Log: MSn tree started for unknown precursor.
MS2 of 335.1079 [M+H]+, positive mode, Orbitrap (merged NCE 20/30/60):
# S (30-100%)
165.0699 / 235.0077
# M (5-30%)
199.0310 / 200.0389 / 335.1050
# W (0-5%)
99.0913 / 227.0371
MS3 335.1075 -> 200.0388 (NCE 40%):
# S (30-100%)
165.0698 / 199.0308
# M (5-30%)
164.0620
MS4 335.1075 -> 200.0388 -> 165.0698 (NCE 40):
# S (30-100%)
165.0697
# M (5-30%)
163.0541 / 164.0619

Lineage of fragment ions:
C18H21Cl2N2+ -(C5H12ClN2)-> C13H9Cl+ -(Cl)-> C13H9+
{"formula": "C18H20Cl2N2", "smiles": "CN1CCN(C(c2cccc(Cl)c2)c2ccccc2Cl)CC1", "name": "1-[(2-Chlorophenyl)(3-chlorophenyl)methyl]-4-methylpiperazine"}
